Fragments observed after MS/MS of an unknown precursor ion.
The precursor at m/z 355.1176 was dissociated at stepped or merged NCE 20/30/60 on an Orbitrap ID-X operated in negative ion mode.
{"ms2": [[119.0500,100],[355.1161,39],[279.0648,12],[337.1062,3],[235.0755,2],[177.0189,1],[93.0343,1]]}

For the [M-H]- case the neutral comes to 355.1176 + 1.0073 = 356.1249 Da.
Formula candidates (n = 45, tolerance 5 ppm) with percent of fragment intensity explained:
C14H21N4O5P -0.2 ppm, 100%
C15H21ClN4O4 -0.7 ppm, 100%
C13H17FN6O5 +1.2 ppm, 100%
C9H22ClN8O3P +2.2 ppm, 100%
C20H20O6 -3.1 ppm, 100%
Parsimony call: C20H20O6 (-3.1 ppm, RDBE 11) beats C14H21N4O5P, which covers the fragments equally but needs more heteroatom kinds.
Given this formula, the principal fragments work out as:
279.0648 C17H11O4-, loss of C3H8O2
119.0500 C8H7O-, loss of C12H12O5
Confirmed: CC(C)(O)C1Oc2cc3c(cc2C1O)C(=O)CC(c1ccc(O)cc1)O3 (C20H20O6).
